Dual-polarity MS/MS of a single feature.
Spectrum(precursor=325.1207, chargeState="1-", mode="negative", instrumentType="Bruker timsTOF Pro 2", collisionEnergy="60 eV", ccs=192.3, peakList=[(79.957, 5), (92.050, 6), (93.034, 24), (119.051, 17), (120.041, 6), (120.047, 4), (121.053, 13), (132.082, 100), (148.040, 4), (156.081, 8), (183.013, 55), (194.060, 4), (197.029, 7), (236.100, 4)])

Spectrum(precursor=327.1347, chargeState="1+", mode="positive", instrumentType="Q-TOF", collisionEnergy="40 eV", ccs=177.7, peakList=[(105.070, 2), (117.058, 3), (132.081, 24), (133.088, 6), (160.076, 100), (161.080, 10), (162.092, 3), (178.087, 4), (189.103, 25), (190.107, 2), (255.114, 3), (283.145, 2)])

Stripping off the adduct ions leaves 326.1280 from 325.1207 as [M-H]-; 326.1274 from 327.1347 as [M+H]+.
Formula: C18H18N2O4
Fragments: from the [M-H]- precursor, 132.082 C9H10N-; 121.053 C7H7NO-; 119.051 C8H7O-; 93.034 C6H5O-; 92.050 C6H6N-
Smiles: c1(C2CC2)ccc(C(=O)N2CCc3occc3C2C(=O)O)c(C)n1
